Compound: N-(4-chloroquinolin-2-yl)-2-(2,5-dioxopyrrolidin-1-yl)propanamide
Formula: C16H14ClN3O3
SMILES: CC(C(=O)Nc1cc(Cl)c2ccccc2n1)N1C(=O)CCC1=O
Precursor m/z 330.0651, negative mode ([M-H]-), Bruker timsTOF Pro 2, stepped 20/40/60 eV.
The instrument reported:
[330.0648, 100] [C16H13ClN3O3-] [177.0226, 54] [C9H6ClN2-] [98.0252, 38] [C4H4NO2-] [141.0458, 8] [C9H5N2-] [152.0343, 5] [C7H6NO3-] [294.0879, 3] [C16H12N3O3-]
Collision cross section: 175.6
